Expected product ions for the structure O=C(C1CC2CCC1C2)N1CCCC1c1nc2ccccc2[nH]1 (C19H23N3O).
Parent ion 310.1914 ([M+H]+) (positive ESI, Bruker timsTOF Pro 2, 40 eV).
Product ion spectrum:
67.054  0.04 <C5H7+>;
70.065  0.12 <C4H8N+>;
93.070  0.02 <C7H9+>;
95.086  0.89 <C7H11+>;
119.061  1.00 <C7H7N2+>;
123.081  0.04 <C8H11O+>;
156.069  0.04 <C10H8N2+>;
159.092  0.02 <C10H11N2+>;
171.092  0.48 <C11H11N2+>;
188.119  0.16 <C11H14N3+>;
310.193  0.02 <C19H24N3O+>
Collision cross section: 177.5
